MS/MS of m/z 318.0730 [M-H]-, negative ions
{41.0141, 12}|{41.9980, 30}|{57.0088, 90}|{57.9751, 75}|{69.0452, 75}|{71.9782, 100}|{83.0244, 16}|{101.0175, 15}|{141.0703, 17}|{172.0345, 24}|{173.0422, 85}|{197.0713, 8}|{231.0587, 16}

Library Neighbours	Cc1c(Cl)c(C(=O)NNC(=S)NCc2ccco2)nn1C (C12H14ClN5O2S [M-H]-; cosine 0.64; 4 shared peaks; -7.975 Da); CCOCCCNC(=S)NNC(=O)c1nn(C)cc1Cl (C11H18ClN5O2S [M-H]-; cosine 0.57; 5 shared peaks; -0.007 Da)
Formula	C15H17N3OS2
Rdbe	9
Smiles	CCNC(=S)NNC(=O)c1csc(C)c1-c1ccccc1
Instrument	Orbitrap ID-X
Collision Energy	60% (normalized)
